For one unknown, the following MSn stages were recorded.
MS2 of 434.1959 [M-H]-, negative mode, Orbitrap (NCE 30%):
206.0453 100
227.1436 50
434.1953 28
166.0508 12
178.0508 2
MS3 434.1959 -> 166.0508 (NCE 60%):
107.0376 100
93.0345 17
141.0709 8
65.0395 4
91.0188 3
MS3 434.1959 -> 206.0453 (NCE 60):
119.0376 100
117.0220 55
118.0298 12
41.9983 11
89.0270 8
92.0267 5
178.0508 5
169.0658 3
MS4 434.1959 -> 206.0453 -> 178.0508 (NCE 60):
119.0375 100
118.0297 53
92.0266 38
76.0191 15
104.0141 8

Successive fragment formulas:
C26H28NO5- -(C18H20O2)-> C8H8NO3-
C26H28NO5- -(C16H20O)-> C10H8NO4- -(CO)-> C9H8NO3-
Formula: C26H29NO5
Class: Benzoic acids and derivatives
Smiles: COC(=O)c1ccc(O)c(NC(=O)COc2ccc(C34CC5CC(CC(C5)C3)C4)cc2)c1
